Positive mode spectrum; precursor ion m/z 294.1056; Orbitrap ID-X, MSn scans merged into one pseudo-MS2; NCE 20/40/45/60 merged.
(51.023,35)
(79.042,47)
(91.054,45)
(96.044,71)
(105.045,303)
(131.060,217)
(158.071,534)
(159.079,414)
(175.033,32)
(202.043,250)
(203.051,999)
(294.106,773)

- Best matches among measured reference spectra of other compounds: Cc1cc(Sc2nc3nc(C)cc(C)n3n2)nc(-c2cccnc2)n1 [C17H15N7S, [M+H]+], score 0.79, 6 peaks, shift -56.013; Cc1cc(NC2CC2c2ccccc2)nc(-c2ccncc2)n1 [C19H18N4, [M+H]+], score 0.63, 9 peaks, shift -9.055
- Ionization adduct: [M+H]+
- Top-ranked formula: C17H15N3S
- Annotate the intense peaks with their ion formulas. 203.051 C10H9N3S+; 202.043 C10H8N3S+; 158.071 C9H8N3+
- SMILES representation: Cc1cc(SCc2ccccc2)nc(-c2cccnc2)n1
